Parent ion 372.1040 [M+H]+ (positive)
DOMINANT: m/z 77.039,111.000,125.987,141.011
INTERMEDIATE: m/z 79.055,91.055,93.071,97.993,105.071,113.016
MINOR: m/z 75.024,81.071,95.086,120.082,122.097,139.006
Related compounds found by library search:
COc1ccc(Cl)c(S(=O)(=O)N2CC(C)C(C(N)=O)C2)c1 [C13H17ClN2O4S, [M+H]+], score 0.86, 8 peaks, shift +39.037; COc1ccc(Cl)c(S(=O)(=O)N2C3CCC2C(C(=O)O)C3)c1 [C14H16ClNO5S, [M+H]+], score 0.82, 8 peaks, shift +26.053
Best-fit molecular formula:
C17H22ClNO4S
Annotated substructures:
methoxy, sulfonamide, benzene ring, aryl chloride
Connectivity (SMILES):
COc1ccc(Cl)c(S(=O)(=O)N2CC3(CCOCC3)C2C2CC2)c1
Compound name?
2-(2-chloro-5-methoxybenzenesulfonyl)-1-cyclopropyl-7-oxa-2-azaspiro[3.5]nonane
MS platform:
Bruker timsTOF Pro 2
Which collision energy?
60 eV
CCS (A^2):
181.0
